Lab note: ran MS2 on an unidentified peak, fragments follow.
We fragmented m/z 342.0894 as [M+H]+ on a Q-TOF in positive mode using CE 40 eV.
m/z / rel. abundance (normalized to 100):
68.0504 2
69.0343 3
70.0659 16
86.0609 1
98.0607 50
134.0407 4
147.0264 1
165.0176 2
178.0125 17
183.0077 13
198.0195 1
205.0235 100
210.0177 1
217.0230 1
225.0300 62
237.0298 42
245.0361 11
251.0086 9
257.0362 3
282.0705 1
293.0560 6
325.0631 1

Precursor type [M+H]+; M(neutral) = 342.0894 - 1.0073 = 341.0821 Da.
Formula: C15H14F3N3OS, +3.4 ppm, RDBE 9 (one of 92 candidates at 10 ppm).
The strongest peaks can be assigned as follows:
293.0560 C14H11F2N2OS+, loss of CH4FN
251.0086 C11H5F2N2OS+, loss of C4H10FN
245.0361 C10H8F3N2S+, loss of C5H7NO
237.0298 C11H7F2N2S+, loss of C4H8FNO
205.0235 C10H6FN2S+, loss of C5H9F2NO
98.0607 C5H8NO+, loss of C10H7F3N2S
70.0659 C4H8N+, loss of C11H7F3N2OS; pyrrolinium (proline/pyrrolidine immonium)
69.0343 C4H5O+, loss of C11H10F3N3S
Rough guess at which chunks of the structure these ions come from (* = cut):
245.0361 *Nc1nc(-c2ccccc2C(F)(F)F)cs1
98.0607 *C(=O)C1CCNC1
70.0659 *C1CCNC1
The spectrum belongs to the C15H14F3N3OS compound c1(-c2ccccc2C(F)(F)F)csc(NC(=O)C2CCNC2)n1.
